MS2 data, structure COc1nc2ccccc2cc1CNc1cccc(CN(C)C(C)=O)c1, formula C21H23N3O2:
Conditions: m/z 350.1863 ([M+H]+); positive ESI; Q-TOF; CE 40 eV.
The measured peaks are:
-----
115.055 | 71
118.066 | 122 (C8H8N+)
120.081 | 93 (C8H10N+)
130.066 | 198 (C9H8N+)
132.045 | 74
142.065 | 662 (C10H8N+)
146.060 | 105 (C9H8NO+)
158.060 | 585 (C10H8NO+)
160.076 | 43 (C10H10NO+)
172.076 | 228 (C11H10NO+)
218.096 | 94 (C16H12N+)
235.124 | 115 (C16H15N2+)
244.100 | 66 (C17H12N2+)
245.108 | 1000 (C17H13N2+)
247.103 | 110
248.095 | 151 (C16H12N2O+)
261.103 | 83 (C17H13N2O+)
262.110 | 95 (C17H14N2O+)
263.118 | 151 (C17H15N2O+)
277.134 | 89 (C18H17N2O+)
-----
CCS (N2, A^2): 176.0
